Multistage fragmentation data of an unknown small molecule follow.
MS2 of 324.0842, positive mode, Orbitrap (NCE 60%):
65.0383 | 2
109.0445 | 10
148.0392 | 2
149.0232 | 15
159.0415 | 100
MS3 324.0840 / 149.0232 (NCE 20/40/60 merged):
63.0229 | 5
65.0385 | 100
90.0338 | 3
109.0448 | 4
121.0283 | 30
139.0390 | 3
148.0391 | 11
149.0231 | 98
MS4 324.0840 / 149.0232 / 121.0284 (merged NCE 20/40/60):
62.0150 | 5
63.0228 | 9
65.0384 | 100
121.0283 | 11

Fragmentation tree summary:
C16H13F3NO3+, minus C8H8F3N gives C8H5O3+, minus CO gives C7H5O2+
adduct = [M+H]+
formula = C16H12F3NO3
smiles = O=C(NCc1cccc(C(F)(F)F)c1)c1ccc2c(c1)OCO2
